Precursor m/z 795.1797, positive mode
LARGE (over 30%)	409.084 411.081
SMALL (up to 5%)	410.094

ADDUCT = [2M+Na]+
FORMULA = C19H16ClFN4O2
PRECURSOR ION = C38H32Cl2F2N8NaO4+
INSTRUMENT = Bruker timsTOF Pro 2
COLLISION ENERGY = 20 eV
CCS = 271.5
